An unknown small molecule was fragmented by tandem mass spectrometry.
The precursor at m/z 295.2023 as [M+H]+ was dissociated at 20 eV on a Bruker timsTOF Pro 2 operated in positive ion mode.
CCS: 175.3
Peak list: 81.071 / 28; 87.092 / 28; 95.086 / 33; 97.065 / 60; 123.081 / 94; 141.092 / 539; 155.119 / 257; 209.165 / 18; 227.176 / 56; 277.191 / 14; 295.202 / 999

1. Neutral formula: C16H26N2O3
2. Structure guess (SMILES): O=C(CCC1CCCCO1)N1CCN(C(=O)C2CC2)CC1
